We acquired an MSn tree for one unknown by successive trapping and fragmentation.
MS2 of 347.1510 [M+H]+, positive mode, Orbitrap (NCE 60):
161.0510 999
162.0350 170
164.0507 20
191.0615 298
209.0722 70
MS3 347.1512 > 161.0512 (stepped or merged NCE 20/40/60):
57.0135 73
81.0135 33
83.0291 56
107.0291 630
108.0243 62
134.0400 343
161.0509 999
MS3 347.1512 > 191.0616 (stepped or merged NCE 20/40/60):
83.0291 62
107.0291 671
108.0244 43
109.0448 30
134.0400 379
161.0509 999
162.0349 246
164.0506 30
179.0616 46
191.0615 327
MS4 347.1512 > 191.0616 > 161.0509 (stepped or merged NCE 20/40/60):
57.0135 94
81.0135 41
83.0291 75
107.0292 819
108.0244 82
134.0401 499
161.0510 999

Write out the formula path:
C17H20FN4O3+ -(C8H14N2O3)-> C9H6FN2+
C17H20FN4O3+ -(C7H12N2O2)-> C10H8FN2O+ -(CH2O)-> C9H6FN2+
{"formula": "C17H19FN4O3", "smiles": "CC(=O)N1CCN(C(=O)Cn2cnc3cc(F)c(C)cc3c2=O)CC1"}
